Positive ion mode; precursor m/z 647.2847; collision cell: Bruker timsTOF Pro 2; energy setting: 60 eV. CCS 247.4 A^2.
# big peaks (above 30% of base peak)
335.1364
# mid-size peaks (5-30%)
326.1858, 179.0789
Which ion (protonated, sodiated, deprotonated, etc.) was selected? [2M+Na]+. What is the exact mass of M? 312.1474. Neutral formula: C18H20N2O3. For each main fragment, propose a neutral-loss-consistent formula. 335.1364 C18H20N2NaO3+; 179.0789 C7H12N2NaO2+. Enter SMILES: Cc1cc(C(=O)N2CCCNC(=O)C2Cc2ccccc2)co1.
